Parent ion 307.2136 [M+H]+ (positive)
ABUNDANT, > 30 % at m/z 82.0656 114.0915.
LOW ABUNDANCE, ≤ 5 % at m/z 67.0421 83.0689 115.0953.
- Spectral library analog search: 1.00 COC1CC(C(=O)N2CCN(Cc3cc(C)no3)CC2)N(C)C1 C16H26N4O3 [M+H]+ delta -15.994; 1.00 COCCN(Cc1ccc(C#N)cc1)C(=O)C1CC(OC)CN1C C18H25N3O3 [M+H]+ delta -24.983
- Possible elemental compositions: C16H26N4O2 (+2.4 ppm), C16H34OS2 (+4.0 ppm), C15H30O6 (+6.8 ppm); 11 CHNOPSFCl formulas within 10 ppm
- Elemental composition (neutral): C16H26N4O2
- RDBE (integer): 6
- 2D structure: COC1CC(C(=O)N2CCC(Cn3cccn3)CC2)N(C)C1
- MS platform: Bruker timsTOF Pro 2
- Collision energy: 40 eV
- Collision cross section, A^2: 173.7
